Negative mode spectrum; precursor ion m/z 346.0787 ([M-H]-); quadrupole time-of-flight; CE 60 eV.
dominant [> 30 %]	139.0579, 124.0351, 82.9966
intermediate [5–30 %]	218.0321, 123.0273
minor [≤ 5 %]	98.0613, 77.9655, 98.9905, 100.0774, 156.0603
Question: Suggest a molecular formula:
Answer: C14H21NO5S2
Question: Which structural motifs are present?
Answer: carboxylic acid, alcohol, sulfonamide, pyrrolidine, thiophene
Question: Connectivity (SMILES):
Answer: CC(C)(C)c1sc(C(=O)O)cc1S(=O)(=O)N1CCCC1CO
